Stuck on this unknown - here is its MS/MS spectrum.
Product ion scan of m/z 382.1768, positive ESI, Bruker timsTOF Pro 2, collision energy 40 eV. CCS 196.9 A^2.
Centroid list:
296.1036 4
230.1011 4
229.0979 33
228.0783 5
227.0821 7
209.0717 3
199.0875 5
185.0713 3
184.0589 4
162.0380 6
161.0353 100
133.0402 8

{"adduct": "[M+H]+", "neutral_mass": "381.1689", "precursor_ion": "C21H24N3O4+", "fragments": "229.0979 C13H13N2O2+; 161.0353 C8H5N2O2+; 133.0402 C7H5N2O+", "formula": "C21H23N3O4", "rdbe": "12", "groups": "amide; benzene ring; morpholine; furan; imidazole", "smiles": "C(=O)(c1ccc2c(c1)[nH]c(=O)n2C1CCCC1)N1CCOC(c2ccco2)C1"}
